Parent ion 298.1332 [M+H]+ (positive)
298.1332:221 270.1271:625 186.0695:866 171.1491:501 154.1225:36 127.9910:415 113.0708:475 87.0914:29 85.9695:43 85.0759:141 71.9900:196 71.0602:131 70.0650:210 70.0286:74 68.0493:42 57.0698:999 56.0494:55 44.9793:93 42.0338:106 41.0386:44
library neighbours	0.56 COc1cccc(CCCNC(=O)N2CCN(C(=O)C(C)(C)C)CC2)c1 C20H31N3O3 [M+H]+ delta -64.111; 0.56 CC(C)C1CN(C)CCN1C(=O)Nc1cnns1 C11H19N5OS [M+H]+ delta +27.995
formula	C12H19N5O2S
precursor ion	C12H20N5O2S+
groups	amide, urea, piperazine
smiles	CC(C)(C)C(=O)N1CCN(C(=O)Nc2cnns2)CC1
name	4-(2,2-dimethylpropanoyl)-N-(1,2,3-thiadiazol-5-yl)piperazine-1-carboxamide
instrument	Orbitrap ID-X, MSn scans merged into one pseudo-MS2
collision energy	merged NCE 15/20/40/60
